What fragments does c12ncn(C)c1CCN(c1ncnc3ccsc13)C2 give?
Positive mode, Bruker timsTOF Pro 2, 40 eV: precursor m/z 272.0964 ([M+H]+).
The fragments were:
data:
  109.0765: 11  # C6H9N2+
  121.0764: 3  # C7H9N2+
  135.0016: 15  # C6H3N2S+
  137.0176: 4  # C6H5N2S+
  164.0284: 100  # C7H6N3S+
